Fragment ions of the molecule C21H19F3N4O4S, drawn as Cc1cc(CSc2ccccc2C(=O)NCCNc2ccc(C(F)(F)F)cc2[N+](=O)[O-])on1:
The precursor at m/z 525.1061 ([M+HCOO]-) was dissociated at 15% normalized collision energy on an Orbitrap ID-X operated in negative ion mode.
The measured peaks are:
strong (>30%): 479.098
medium (5-30%): 189.028 201.028 248.064 382.046
weak (<5%): 212.043 [C9H5F3N3-] 213.028 230.054 348.040
